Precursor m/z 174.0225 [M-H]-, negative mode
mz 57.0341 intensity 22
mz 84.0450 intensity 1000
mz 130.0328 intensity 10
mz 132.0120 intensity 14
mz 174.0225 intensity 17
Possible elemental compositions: C7H2FN5 (+2.0 ppm), C6H9NO3S (-3.1 ppm), C4H3F2N5O (-4.5 ppm). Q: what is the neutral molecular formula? C6H9NO3S. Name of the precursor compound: 3-acetylthiazolidine-4-carboxylic acid. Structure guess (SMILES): CC(=O)N1CSCC1C(=O)O. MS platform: Orbitrap ID-X. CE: 20% (normalized).
